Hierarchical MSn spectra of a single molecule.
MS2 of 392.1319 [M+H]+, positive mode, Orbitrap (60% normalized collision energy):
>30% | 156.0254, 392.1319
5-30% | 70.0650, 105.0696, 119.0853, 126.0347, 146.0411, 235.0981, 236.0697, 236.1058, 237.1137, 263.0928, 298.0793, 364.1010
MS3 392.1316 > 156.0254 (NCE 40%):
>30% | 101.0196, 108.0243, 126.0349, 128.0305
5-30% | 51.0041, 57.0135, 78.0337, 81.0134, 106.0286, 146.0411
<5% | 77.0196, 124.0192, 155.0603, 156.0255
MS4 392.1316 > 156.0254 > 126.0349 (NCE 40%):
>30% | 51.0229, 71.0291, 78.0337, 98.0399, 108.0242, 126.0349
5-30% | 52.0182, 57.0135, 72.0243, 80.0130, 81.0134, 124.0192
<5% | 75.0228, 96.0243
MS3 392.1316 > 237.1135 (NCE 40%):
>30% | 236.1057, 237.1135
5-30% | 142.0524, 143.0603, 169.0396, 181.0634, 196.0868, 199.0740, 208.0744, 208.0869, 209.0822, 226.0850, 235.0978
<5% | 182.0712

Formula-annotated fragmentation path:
C21H16F2N5O+ -(C14H12N4)-> C7H4F2NO+
C21H16F2N5O+ -(C7H3F2NO)-> C14H13N4+
{"formula": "C21H15F2N5O", "smiles": "Nc1ccc(F)c(C(=O)c2c[nH]c3ncc(-c4cnc(C5CC5)nc4)cc23)c1F"}
